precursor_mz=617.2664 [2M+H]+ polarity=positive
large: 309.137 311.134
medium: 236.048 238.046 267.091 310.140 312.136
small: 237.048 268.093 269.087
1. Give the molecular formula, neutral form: C16H21ClN2O2
2. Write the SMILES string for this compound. CC(C)N(C)C(=O)c1ccc(Cl)c(NC(=O)C2CCC2)c1
3. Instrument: Bruker timsTOF Pro 2
4. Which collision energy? 40 eV
5. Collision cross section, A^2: 241.1
